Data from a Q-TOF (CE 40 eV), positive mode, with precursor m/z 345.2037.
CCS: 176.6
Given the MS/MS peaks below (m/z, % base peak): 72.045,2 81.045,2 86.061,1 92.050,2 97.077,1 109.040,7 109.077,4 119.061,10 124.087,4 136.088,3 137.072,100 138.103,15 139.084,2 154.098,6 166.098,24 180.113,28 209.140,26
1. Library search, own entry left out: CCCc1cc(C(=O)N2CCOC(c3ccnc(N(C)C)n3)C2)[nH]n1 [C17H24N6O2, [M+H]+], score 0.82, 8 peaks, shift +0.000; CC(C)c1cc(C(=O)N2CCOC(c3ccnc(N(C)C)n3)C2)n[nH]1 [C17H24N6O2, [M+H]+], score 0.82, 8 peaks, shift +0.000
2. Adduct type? [M+H]+
3. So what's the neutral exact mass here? 344.1961
4. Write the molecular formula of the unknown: C17H24N6O2
5. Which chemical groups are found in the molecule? amide, morpholine, pyrazole, pyrimidine
6. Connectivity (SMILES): CCCc1[nH]ncc1C(=O)N1CCOC(c2ccnc(N(C)C)n2)C1
7. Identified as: N,N-dimethyl-4-[4-(5-propyl-1H-pyrazole-4-carbonyl)morpholin-2-yl]pyrimidin-2-amine
